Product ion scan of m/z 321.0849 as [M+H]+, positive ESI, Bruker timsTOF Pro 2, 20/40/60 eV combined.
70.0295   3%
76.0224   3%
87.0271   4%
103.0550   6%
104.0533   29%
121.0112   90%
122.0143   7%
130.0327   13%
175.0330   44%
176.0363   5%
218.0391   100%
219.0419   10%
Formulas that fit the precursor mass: C14H16N4OS2 (+3.3 ppm), C9H16F4N4S2 (+7.4 ppm), C12H18Cl2N4O2 (-9.6 ppm), C14H19ClFO3P (+10.0 ppm); 80 CHNOPSFCl formulas within 10 ppm. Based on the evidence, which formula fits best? C14H16N4OS2. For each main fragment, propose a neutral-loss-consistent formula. 218.0391 C10H8N3OS+, 175.0330 C9H7N2S+, 130.0327 C5H8NOS+, 104.0533 C4H10NS+, 87.0271 C4H7S+. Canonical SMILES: O=C(NCc1nnc(-c2ccccc2)s1)N1CCSCC1.
